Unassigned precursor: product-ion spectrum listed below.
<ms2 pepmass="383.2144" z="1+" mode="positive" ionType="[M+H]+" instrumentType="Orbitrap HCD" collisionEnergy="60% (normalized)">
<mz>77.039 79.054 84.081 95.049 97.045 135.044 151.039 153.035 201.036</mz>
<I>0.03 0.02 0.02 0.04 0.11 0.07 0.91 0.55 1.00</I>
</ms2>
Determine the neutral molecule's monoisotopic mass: 382.2068
Give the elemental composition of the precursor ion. C20H29F2N2O3+
What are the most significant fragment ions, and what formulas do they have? 201.036 C9H7F2O3+; 153.035 C8H6FO2+; 151.039 C8H7O3+
What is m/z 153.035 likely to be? C8H6FO2+
Assign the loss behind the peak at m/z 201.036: C11H22N2
Do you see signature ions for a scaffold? 135.044 = methylenedioxybenzyl or methoxybenzoyl; 84.081 = tetrahydropyridinium (piperidine type); 77.039 = phenyl
Neutral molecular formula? C20H28F2N2O3
What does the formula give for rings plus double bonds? 7
Detected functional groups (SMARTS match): secondary amine, tertiary amine, benzene ring, piperidine
What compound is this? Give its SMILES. FC(F)Oc1cc2c(cc1CNC1CCC(N3CCCCC3)CC1)OCO2
